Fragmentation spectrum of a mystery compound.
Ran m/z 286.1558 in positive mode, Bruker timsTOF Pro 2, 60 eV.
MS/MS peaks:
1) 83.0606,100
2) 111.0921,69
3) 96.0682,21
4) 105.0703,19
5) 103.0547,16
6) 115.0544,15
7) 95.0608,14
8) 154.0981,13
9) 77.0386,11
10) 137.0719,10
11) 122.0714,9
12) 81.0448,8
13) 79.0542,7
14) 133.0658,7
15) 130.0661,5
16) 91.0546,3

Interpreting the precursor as [M+H]+ gives M = 286.1558 - 1.0073, i.e. 285.1485 Da.
For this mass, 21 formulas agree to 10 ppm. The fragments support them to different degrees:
C9H19N9S +0.4 ppm, 95%
C16H19N3O2 +2.8 ppm, 100%
C11H20ClN7 +5.8 ppm, 94%
C9H16FN9O +8.2 ppm, 100%
C11H17F2N7 -9.9 ppm, 95%
Candidate C16H19N3O2 preferred (+2.8 ppm, RDBE 9); candidates such as C9H16FN9O achieve the same coverage only with more heteroatom kinds.
Formulas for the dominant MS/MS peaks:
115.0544 C9H7+, loss of C7H13N3O2
111.0921 C6H11N2+, loss of C10H9NO2
105.0703 C8H9+, loss of C8H11N3O2
103.0547 C8H7+, loss of C8H13N3O2
96.0682 C5H8N2+, loss of C11H12NO2
95.0608 C5H7N2+, loss of C11H13NO2
83.0606 C4H7N2+, loss of C12H13NO2
Likely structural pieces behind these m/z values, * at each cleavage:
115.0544 *C1Cc2ccccc2C1*
111.0921 *c1cc(CC)nn1C
83.0606 *c1cc(*)n(C)n1
The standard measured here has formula C16H19N3O2 and structure CCc1cc(C(=O)NC2c3ccccc3CC2O)n(C)n1.
